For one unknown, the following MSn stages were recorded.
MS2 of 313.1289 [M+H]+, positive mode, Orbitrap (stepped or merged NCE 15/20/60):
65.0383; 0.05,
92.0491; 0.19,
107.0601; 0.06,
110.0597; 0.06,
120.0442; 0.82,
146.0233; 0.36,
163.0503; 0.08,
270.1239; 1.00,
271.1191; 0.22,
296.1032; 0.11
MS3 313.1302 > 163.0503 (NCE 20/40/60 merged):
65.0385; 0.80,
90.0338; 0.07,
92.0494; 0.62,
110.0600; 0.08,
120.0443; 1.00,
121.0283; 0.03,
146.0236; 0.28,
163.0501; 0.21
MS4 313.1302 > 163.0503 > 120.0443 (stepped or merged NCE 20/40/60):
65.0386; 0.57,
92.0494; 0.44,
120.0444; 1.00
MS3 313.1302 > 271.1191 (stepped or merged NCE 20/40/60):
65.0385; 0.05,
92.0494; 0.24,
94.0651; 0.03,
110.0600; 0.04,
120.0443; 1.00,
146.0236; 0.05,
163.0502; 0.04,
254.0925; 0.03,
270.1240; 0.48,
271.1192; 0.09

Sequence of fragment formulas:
C16H17N4O3+ -(C8H10N2O)-> C8H7N2O2+ -(CHNO)-> C7H6NO+
C16H17N4O3+ -(C2H2O)-> C14H15N4O2+
- Write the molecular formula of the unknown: C16H16N4O3
- 2D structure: c1cc(NC(N)=O)ccc1C(=O)Nc1ccc(NC(C)=O)cc1
